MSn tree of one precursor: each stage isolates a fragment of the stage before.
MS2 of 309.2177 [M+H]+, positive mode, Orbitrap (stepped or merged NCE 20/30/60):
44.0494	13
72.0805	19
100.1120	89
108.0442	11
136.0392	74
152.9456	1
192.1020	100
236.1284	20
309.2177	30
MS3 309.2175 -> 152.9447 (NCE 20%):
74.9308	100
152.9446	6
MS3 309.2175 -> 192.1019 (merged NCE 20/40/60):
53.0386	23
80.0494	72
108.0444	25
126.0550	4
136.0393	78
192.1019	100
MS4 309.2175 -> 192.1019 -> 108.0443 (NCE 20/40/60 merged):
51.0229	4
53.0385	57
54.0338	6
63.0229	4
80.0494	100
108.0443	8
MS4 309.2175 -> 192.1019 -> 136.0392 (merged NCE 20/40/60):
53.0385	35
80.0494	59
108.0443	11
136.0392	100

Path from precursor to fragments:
C17H29N2O3+ -(C6H15NO)-> C11H14NO2+ -(C5H8O)-> C6H6NO+
C17H29N2O3+ -(C6H15NO)-> C11H14NO2+ -(C4H8)-> C7H6NO2+
Question: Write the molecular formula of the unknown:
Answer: C17H28N2O3
Question: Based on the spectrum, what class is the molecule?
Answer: Benzene and substituted derivatives / Benzoic acids and derivatives
Question: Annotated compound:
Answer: Oxybuprocaine
Question: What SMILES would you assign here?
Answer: CCCCOc1cc(C(=O)OCCN(CC)CC)ccc1N
